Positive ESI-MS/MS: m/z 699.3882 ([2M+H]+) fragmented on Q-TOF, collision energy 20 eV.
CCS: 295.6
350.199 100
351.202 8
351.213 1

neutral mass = 349.1903
formula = C20H23N5O
fragments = 350.199 C20H24N5O+
rdbe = 12
